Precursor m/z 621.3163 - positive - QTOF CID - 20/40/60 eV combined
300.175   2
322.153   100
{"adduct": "[2M+Na]+", "formula": "C17H21N3O2"}
